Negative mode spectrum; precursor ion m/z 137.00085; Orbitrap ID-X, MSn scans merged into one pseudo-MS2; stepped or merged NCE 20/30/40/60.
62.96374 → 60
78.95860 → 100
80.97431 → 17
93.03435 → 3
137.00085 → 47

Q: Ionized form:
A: [M-H]-
Q: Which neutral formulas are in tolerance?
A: C3H7O4P (-0.5 ppm), C4H7ClO3 (-1.8 ppm)
Q: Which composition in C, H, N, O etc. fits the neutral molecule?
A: C3H7O4P
Q: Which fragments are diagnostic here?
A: 78.95860 = metaphosphate
Q: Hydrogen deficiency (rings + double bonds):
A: 1
Q: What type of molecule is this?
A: Organic phosphonic acids and derivatives / Organic phosphonic acids
Q: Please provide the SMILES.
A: C1(P(=O)(O)O)OC1C
Q: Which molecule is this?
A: Fosfomycin
Q: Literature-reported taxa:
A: Streptomyces wedmorensis, Streptomyces fradiae, Pseudomonas syringae, Streptomyces viridiflavus and others
